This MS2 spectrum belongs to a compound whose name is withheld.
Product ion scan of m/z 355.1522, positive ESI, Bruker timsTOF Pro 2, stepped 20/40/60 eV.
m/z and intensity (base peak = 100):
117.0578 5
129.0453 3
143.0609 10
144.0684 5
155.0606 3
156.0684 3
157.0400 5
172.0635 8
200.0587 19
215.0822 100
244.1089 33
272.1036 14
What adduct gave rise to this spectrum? [M+H]+
What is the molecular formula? C17H18N6O3
Compound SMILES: c1cn(-c2cc(C)ccc2OC)nc1C(=O)NCC(=O)Nc1cn[nH]c1
